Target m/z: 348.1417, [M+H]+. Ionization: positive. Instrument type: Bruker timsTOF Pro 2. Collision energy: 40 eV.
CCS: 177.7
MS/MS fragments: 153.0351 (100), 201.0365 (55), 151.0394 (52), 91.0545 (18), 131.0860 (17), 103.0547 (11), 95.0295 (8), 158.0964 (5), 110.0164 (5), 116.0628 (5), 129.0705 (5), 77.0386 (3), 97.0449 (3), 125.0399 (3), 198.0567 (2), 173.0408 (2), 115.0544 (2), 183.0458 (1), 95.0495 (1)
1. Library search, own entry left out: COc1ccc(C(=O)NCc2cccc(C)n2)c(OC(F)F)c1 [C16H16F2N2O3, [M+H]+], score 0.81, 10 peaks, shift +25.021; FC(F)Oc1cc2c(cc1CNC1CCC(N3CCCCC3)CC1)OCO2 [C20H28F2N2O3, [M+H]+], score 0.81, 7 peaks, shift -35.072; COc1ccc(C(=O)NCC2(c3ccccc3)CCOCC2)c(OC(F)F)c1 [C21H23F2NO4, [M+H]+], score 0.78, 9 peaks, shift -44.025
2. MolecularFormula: C19H19F2NO3
3. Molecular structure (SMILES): COc1ccc(C(=O)NCC2(c3ccccc3)CC2)c(OC(F)F)c1
4. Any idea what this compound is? 2-(difluoromethoxy)-4-methoxy-N-[(1-phenylcyclopropyl)methyl]benzamide
